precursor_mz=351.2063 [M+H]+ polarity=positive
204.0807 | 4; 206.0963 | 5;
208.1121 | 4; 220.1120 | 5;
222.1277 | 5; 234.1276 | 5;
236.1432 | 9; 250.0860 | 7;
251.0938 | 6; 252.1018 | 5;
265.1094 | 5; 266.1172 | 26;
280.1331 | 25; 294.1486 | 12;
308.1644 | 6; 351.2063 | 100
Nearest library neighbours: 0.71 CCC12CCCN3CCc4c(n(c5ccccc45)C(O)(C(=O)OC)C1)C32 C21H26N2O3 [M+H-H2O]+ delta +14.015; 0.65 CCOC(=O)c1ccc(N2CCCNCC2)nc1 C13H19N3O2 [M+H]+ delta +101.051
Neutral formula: C22H26N2O2
Formula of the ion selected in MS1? C22H27N2O2+
Label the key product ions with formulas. 294.1486 C19H20NO2+; 280.1331 C18H18NO2+; 266.1172 C17H16NO2+
To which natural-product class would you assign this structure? Alkaloids > Tryptophan alkaloids > Aspidosperma type
Give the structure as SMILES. CCOC(=O)C1=CC2(CC)CCCN3CCc4c(n1c1ccccc41)C32
Structure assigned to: vinpocetine
Instrument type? Orbitrap ID-X, MSn scans merged into one pseudo-MS2
Energy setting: stepped or merged NCE 20/40/45/60
